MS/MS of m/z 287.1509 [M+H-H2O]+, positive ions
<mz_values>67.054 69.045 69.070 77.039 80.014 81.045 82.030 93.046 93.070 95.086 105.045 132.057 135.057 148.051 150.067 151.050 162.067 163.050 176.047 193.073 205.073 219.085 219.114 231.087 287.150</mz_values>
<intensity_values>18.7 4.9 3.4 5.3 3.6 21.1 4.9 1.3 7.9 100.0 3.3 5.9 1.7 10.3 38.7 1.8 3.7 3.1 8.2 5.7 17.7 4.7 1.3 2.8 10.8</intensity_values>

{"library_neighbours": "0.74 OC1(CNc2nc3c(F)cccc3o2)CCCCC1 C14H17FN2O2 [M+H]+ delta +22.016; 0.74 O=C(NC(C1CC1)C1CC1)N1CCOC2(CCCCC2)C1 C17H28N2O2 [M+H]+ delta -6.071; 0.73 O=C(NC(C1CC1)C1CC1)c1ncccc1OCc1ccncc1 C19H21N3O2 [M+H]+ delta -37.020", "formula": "C15H20N4O3", "precursor_ion": "C15H19N4O2+", "fragments": "150.067 C7H8N3O+, 95.086 C7H11+, 81.045 C4H5N2+", "groups": "amide; pyrazole", "smiles": "C(NC(=O)c1cc(Cn2cccn2)on1)C1CCC(C)(C)O1", "instrument": "Bruker timsTOF Pro 2", "collision_energy": "20/40/60 eV combined", "ccs": "170.6"}
